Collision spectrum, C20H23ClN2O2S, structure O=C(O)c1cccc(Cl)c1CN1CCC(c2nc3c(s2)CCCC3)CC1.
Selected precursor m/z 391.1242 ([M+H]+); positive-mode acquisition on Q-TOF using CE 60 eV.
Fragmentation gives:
# m/z | RA | Annotation
77.0389 | 30.2 | C6H5+
82.0653 | 9.5 | C5H8N+
89.0391 | 16.6 | C7H5+
113.0162 | 9.2 | 
125.0158 | 11.7 | C7H6Cl+
134.0371 | 7.6 | 
140.0535 | 25.4 | C7H10NS+
153.0608 | 7.8 | C8H11NS+
166.0693 | 47.3 | C9H12NS+
166.9899 | 7.9 | C8H4ClO2+
169.0059 | 100.0 | 
177.0606 | 9.8 | C10H11NS+
178.0688 | 33.2 | C10H12NS+
180.0216 | 29.5 | C9H7ClNO+
180.0822 | 12.0 | 
191.0764 | 9.4 | C11H13NS+
206.1000 | 41.4 | C12H16NS+
250.0634 | 7.7 | C13H13ClNO2+
Collision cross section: 186.1
